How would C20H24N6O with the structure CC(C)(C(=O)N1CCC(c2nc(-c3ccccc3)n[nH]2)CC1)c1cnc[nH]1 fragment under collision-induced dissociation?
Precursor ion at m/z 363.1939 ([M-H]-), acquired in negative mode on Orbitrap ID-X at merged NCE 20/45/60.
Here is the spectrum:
41.998 (4, CNO-), 170.072 (15, C10H8N3-), 198.103 (11, C12H12N3-), 225.115 (6, C13H13N4-), 227.130 (28, C13H15N4-), 363.194 (100, C20H23N6O-)
